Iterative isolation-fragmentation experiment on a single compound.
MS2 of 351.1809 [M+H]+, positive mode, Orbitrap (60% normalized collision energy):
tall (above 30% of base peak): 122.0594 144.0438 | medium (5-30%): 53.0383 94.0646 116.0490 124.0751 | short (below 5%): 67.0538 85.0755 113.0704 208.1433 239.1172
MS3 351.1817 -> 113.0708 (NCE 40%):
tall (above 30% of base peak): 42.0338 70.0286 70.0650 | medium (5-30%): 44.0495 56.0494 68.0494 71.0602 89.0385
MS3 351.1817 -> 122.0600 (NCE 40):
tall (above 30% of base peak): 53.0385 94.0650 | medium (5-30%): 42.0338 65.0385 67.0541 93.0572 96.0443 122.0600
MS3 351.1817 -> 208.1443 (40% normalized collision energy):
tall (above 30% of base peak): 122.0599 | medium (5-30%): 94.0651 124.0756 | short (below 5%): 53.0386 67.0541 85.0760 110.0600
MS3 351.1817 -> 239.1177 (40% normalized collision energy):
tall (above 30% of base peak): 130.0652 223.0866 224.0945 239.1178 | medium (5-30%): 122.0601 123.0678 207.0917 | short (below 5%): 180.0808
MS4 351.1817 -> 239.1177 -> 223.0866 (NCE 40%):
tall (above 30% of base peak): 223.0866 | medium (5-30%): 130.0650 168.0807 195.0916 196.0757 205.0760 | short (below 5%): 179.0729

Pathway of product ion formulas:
C20H23N4O2+ -(C15H14N2O)-> C5H9N2O+
C20H23N4O2+ -(C13H15N3O)-> C7H8NO+
C20H23N4O2+ -(C9H5NO)-> C11H18N3O+
FORMULA: C20H22N4O2
NAME: 3-{4-[(6-METHOXYPYRIDIN-3-YL)METHYL]PIPERAZINE-1-CARBONYL}-1H-INDOLE
SMILES: COc1ccc(CN2CCN(C(=O)c3c[nH]c4ccccc34)CC2)cn1
